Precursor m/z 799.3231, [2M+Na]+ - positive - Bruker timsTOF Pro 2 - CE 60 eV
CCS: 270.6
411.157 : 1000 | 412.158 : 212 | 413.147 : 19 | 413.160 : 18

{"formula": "C20H25ClN4O2"}
